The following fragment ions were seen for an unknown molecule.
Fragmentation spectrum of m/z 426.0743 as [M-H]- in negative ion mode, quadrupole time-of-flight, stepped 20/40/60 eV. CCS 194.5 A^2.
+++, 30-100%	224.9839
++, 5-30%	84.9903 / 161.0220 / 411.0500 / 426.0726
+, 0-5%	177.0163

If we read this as [M-H]-, the neutral should be 426.0743 + 1.0073 = 427.0816 Da.
Tolerance 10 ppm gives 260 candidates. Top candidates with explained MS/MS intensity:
C16H19ClFN7S2 0.0 ppm, 100%
C14H22ClN3O8S -0.1 ppm, 100%
C11H16F2N7O7P -0.3 ppm, 100%
C18H16F3N3O4S +0.5 ppm, 100%
C11H16F3N9O2S2 -1.1 ppm, 100%
Fragment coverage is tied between C18H16F3N3O4S and C16H19ClFN7S2; the assignment is C18H16F3N3O4S (+0.5 ppm, RDBE 11).
My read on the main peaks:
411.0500 C17H12F3N3O4S-, loss of a methyl radical (CH3)
224.9839 C7H4F3O3S-, loss of C11H11N3O
161.0220 C7H4F3O-, loss of C11H11N3O3S
84.9903 CF3O-, loss of C17H15N3O3S
These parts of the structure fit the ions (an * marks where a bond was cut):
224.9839 *S(=O)(=O)c1ccc(OC(F)(F)F)cc1
161.0220 *c1ccc(OC(F)(F)F)cc1
84.9903 *OC(F)(F)F
Best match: N-(1,5-dimethyl-3-oxo-2-phenyl-2,3-dihydro-1H-pyrazol-4-yl)-4-(trifluoromethoxy)benzene-1-sulfonamide (C18H16F3N3O4S), SMILES Cc1c(NS(=O)(=O)c2ccc(OC(F)(F)F)cc2)c(=O)n(-c2ccccc2)n1C
